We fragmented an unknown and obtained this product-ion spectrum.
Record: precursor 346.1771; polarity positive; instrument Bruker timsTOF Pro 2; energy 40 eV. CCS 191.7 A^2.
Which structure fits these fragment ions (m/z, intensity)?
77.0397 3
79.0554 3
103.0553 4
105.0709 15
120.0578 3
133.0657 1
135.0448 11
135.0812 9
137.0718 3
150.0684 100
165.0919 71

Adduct [M+H]+ -> M = 346.1771 - 1.0073 = 345.1698 Da
Accurate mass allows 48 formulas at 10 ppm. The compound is C18H23N3O4 (+2.8 ppm, 9 rings plus double bonds).
Fragment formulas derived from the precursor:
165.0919 C10H13O2+, loss of C8H11N3O2
150.0684 C7H8N3O+, loss of C11H16O3
135.0812 C9H11O+, loss of C9H13N3O3
135.0448 C8H7O2+, loss of C10H17N3O2
105.0709 C8H9+, loss of C10H15N3O4
The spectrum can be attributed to N-[1-(2,5-dimethoxyphenyl)ethyl]-2-{2H,4H,6H,7H-pyrano[4,3-c]pyrazol-2-yl}acetamide, C18H23N3O4, COc1ccc(OC)c(C(C)NC(=O)Cn2cc3c(n2)CCOC3)c1.
